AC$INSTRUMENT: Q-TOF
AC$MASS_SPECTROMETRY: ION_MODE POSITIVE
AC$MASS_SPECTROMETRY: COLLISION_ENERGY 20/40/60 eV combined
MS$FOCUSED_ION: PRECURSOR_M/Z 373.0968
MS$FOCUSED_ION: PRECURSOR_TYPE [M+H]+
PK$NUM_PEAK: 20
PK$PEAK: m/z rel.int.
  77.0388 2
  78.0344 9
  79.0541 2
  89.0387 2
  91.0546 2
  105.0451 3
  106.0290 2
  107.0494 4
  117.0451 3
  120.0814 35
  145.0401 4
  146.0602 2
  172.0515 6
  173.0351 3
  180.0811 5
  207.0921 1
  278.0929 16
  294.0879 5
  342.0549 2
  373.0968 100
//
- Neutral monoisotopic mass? 372.0892
- Give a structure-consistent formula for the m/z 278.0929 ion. C16H12N3O2+
- Top-ranked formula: C17H16N4O4S
- Annotation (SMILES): CNS(=O)(=O)c1ccc(CNC(=O)c2cc(-c3ccccn3)no2)cc1
